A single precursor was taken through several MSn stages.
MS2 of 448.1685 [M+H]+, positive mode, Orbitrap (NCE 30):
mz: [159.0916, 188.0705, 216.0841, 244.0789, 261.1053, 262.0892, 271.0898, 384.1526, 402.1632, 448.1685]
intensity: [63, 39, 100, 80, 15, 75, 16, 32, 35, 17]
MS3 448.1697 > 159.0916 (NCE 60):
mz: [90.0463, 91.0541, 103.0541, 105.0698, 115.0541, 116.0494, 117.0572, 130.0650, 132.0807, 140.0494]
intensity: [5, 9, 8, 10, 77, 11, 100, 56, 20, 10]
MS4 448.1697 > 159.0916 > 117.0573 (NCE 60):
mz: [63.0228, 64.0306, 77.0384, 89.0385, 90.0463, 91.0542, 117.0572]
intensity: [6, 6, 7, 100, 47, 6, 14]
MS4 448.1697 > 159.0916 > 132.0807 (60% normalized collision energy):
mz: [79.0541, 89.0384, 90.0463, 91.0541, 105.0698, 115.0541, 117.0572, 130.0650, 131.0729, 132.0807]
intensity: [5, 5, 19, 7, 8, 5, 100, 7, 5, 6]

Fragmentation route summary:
C25H26N3O3S+ -(C15H15NO3S)-> C10H11N2+ -(C2H4N)-> C8H7N+
C25H26N3O3S+ -(C15H15NO3S)-> C10H11N2+ -(CHN)-> C9H10N+
1. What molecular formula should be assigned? C25H25N3O3S
2. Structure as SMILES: CC(C)c1ccc(-c2nc(CC(=O)NC(Cc3c[nH]c4ccccc34)C(=O)O)cs2)cc1
